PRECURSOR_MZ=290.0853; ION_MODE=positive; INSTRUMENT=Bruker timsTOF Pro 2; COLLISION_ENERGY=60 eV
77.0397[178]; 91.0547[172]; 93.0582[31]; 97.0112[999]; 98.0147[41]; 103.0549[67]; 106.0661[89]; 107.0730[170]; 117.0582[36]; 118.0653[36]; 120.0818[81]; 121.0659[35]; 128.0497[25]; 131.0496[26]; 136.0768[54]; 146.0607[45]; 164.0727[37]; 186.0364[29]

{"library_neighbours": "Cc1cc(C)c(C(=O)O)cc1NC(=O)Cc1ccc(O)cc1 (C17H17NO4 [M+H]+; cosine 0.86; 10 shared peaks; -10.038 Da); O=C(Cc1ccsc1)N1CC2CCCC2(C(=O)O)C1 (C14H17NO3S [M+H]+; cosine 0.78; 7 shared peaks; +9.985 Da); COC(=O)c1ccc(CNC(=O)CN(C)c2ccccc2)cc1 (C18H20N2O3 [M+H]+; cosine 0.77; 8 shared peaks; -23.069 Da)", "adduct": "[M+H]+", "candidate_formulas": "C7H17ClFN5O2S (+1.6 ppm), C15H15NO3S (+2.6 ppm), C12H14ClF2N3O (-4.6 ppm), C13H12FN5S (-6.0 ppm), C7H14ClF2N5O3 (+9.3 ppm); 36 CHNOPSFCl formulas within 10 ppm", "formula": "C15H15NO3S", "diagnostic_ions": "77.0397 = phenyl", "smiles": "Cc1cc(C)c(C(=O)O)cc1NC(=O)Cc1ccsc1"}
